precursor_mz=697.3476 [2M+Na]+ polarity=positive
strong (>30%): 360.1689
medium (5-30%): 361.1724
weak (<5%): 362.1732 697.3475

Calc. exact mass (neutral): 337.1790
Composition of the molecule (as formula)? C20H23N3O2
Annotated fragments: 360.1689 C20H23N3NaO2+
Rings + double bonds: 11
Instrument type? Bruker timsTOF Pro 2
Energy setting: 20 eV
CCS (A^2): 256.5
